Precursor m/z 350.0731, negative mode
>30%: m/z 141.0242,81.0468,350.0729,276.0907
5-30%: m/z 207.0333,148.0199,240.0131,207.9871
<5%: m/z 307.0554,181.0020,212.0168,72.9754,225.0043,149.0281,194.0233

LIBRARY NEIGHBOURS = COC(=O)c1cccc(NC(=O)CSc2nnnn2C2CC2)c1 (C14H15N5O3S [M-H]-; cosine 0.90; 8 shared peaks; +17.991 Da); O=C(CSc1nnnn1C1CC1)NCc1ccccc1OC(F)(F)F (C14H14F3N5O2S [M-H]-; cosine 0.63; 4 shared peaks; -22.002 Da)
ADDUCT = [M-H]-
CANDIDATE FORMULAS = C14H14FN5O3S (+0.7 ppm), C17H10F5N3 (+2.5 ppm), C9H20F2N3O5PS (-7.3 ppm), C11H24Cl2NO5P (+9.9 ppm); 104 CHNOPSFCl formulas within 10 ppm
FORMULA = C14H14FN5O3S
FRAGMENTS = 240.0131 C10H7FNO3S-, 207.9871 C9H3FNO2S-, 141.0242 C4H5N4S-
GROUPS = ester; amide; methoxy; thioether; benzene ring; aryl fluoride
SMILES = S(CC(=O)Nc1ccc(F)c(C(=O)OC)c1)c1nnnn1C1CC1
NAME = methyl 5-{2-[(1-cyclopropyl-1H-1,2,3,4-tetrazol-5-yl)sulfanyl]acetamido}-2-fluorobenzoate
INSTRUMENT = Bruker timsTOF Pro 2
COLLISION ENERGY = stepped 20/40/60 eV
CCS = 179.7
